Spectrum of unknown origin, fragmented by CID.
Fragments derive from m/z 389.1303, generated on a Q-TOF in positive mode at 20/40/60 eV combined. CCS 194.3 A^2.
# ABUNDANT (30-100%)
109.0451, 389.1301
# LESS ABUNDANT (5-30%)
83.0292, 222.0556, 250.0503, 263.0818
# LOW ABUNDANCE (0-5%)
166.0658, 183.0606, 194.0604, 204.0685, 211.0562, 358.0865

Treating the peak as [M+H]+ leaves a neutral of 389.1303 - 1.0073 = 388.1230 Da.
Of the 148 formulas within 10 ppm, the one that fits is C23H17FN2O3 (+1.8 ppm, RDBE 16).
Fragment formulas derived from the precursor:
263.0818 C16H11N2O2+, loss of C7H7FO
250.0503 C15H8NO3+, loss of C8H10FN
166.0658 C9H9FNO+, loss of C14H9NO2
109.0451 C7H6F+, loss of C16H12N2O3; fluorobenzyl
Proposed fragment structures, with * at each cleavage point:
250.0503 *C(=O)c1cccc(N2C(=O)c3ccccc3C2=O)c1
166.0658 *C(=O)N(C)Cc1cccc(F)c1
109.0451 *Cc1cccc(F)c1
The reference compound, CN(Cc1cccc(F)c1)C(=O)c1cccc(N2C(=O)c3ccccc3C2=O)c1, has the formula C23H17FN2O3.
